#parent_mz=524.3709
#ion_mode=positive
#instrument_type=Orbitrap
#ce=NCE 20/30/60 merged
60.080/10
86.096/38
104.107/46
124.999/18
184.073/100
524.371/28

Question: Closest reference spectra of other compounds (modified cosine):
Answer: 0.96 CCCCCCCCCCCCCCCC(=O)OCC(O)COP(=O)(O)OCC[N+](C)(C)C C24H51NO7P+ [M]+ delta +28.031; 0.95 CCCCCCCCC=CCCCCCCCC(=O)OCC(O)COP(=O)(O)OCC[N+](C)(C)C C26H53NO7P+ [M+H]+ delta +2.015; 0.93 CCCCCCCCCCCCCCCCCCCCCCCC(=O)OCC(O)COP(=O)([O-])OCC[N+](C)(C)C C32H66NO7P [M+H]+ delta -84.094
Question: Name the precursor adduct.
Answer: [M]+
Question: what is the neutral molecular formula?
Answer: C26H55NO7P+
Question: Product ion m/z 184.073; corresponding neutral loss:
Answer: C21H40O3
Question: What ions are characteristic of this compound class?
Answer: 184.073 = phosphocholine head group; 104.107 = choline; 60.080 = protonated trimethylamine
Question: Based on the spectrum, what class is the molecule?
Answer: Glycerophospholipids
Question: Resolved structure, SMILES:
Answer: C(=O)(CCCCCCCCCCCCCCCCC)OCC(O)COP(=O)(O)OCC[N+](C)(C)C
